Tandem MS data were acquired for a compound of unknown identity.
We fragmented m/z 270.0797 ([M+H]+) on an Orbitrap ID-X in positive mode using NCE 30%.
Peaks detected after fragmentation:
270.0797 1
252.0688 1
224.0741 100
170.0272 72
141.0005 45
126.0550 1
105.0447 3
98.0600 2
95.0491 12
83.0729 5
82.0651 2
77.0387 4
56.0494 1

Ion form [M+H]+; neutral M computed as 270.0797 - 1.0073 = 269.0724.
Mass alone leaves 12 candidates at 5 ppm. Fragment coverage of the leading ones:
C10H9F2N5O2 0.0 ppm, 82%
C12H15NO4S +0.9 ppm, 99%
C11H13FN3O2P -1.9 ppm, 82%
Second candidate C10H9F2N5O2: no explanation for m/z 141.0005. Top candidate C12H15NO4S: C6H5O2S+.
The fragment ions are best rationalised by C12H15NO4S (delta +0.9 ppm, RDBE 6).
Proposed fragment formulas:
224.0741 C11H14NO2S+, loss of formic acid (or H2O + CO) (CH2O2)
170.0272 C7H8NO2S+, loss of C5H8O2
141.0005 C6H5O2S+, loss of C6H11NO2
95.0491 C6H7O+, loss of C6H9NO3S
83.0729 C5H9N+, loss of C7H7O4S
77.0387 C6H5+, loss of C6H11NO4S; phenyl
Correct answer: O=C(O)C1CCCN(S(=O)(=O)c2ccccc2)C1 with formula C12H15NO4S
